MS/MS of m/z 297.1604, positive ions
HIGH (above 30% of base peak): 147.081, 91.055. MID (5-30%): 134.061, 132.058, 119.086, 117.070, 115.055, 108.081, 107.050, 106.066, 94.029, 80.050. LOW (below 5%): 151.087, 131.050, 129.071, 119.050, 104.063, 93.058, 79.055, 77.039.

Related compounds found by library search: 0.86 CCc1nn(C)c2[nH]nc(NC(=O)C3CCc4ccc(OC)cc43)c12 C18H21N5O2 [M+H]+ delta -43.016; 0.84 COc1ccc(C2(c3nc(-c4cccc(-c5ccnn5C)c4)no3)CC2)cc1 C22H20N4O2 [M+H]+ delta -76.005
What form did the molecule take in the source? [M+H]+
Provide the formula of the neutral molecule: C18H20N2O2
Peak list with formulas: 147.081 C10H11O+, 132.058 C9H8O+, 119.086 C9H11+, 117.070 C9H9+, 115.055 C9H7+, 108.081 C7H10N+, 94.029 C5H4NO+, 91.055 C7H7+
Are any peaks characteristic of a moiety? 91.055 = benzyl/tropylium
SMILES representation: COc1cccc2c1CCC2NC(=O)c1cccn1C1CC1
Instrument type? Bruker timsTOF Pro 2
Energy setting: 40 eV
Collision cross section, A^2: 171.9
